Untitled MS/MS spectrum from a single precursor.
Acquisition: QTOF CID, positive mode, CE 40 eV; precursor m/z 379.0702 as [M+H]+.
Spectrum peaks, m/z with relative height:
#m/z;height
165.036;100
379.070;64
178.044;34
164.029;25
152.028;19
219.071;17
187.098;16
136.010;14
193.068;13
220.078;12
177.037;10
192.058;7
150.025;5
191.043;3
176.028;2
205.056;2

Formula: C16H15FN4O2S2
Name: 1-(4-fluorobenzenesulfonyl)-4-{thieno[3,2-d]pyrimidin-4-yl}piperazine
Smiles: O=S(=O)(c1ccc(F)cc1)N1CCN(c2ncnc3ccsc23)CC1
